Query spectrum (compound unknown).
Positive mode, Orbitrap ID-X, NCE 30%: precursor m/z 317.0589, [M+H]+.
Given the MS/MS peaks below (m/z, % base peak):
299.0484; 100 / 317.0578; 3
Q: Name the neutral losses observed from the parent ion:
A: H2O (water) to 299.0484
Q: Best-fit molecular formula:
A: C15H12N2O4S
Q: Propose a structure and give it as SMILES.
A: O=S1(=O)N=C(N(C)c2ccccc2C(=O)O)c2ccccc21
